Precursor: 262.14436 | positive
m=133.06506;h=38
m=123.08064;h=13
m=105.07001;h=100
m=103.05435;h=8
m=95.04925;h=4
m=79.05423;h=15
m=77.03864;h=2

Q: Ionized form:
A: [M+H]+
Q: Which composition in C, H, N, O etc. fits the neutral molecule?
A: C15H19NO3
Q: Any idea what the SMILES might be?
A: c1(C)cccc(C)c1C(=O)N1CCCC(C(=O)O)C1
Q: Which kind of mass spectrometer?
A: Orbitrap ID-X
Q: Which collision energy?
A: NCE 60
